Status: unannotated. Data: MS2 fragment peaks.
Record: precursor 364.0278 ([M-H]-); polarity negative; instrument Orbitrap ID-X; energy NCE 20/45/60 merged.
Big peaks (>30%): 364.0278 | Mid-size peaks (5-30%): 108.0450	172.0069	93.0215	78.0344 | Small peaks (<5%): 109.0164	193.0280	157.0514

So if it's [M-H]-, the molecule itself is 364.0278 + 1.0073 = 365.0351 Da.
My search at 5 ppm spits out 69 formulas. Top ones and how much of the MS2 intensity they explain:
C14H18Cl2NO4P +0.1 ppm, 100%
C14H12ClN5O3S +0.4 ppm, 100%
C13H10F3NO8 -2.1 ppm, 100%
Fragments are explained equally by C14H12ClN5O3S and C13H10F3NO8; identified formula C14H12ClN5O3S (+0.4 ppm, RDBE 11).
Assign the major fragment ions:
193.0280 C8H6ClN4-, loss of C6H5NO3S
108.0450 C6H6NO-, loss of C8H5ClN4O2S
78.0344 C5H4N-, loss of C9H7ClN4O3S
Formula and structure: C14H12ClN5O3S; COc1cncc(S(=O)(=O)Nc2ccn(-c3ncccc3Cl)n2)c1
